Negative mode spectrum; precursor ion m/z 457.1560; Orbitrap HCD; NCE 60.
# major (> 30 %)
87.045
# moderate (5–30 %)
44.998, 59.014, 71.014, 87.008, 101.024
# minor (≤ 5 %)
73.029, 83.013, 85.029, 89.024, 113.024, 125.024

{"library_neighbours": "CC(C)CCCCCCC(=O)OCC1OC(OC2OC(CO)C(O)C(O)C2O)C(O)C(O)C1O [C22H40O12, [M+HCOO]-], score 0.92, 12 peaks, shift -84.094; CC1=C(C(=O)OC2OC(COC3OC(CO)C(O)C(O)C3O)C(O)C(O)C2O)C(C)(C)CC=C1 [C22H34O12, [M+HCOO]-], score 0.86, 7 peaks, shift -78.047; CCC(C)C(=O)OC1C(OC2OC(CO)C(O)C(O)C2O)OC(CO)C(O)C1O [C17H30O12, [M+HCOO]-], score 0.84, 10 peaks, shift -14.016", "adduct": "[M+HCOO]-", "candidate_formulas": "C16H28O12 (-0.7 ppm), C21H24N4O3S (+2.1 ppm), C18H28ClF3N2OS (+3.6 ppm); 79 CHNOPSFCl formulas within 5 ppm", "formula": "C16H28O12", "precursor_ion": "C17H29O14-", "fragments": "113.024 C5H5O3-; 101.024 C4H5O3-; 87.045 C4H7O2-; 87.008 C3H3O3-; 85.029 C4H5O2-; 71.014 C3H3O2-; 59.014 C2H3O2-; 44.998 CHO2-", "rdbe": "3", "smiles": "CC(C)C(=O)OC1C(O)C(CO)OC(OC2OC(CO)C(O)C(O)C2O)C1O", "name": "alpha-D-Glucopyranoside, alpha-D-glucopyranosyl, 3-(2-methylpropanoate)"}
